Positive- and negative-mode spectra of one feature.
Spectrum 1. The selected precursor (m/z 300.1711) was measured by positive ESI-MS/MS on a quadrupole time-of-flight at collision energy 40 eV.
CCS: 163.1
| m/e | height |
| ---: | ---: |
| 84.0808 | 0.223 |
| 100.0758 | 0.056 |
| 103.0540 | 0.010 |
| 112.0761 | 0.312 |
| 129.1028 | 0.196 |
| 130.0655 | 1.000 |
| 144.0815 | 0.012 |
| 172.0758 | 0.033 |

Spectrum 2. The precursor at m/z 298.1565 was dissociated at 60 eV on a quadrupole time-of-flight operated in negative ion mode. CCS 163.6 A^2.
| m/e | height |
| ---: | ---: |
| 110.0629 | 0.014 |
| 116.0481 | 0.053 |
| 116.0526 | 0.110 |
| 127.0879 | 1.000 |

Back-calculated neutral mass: 299.1638 from 300.1711 as [M+H]+, 299.1638 from 298.1565 as [M-H]-.
What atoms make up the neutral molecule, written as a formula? C17H21N3O2
Q: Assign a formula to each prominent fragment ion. from the [M+H]+ precursor, 130.0655 C9H8N+, 129.1028 C6H13N2O+, 112.0761 C6H10NO+, 100.0758 C5H10NO+, 84.0808 C5H10N+
Annotated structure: NC(=O)C1CCCN(C(=O)CCc2c[nH]c3ccccc23)C1
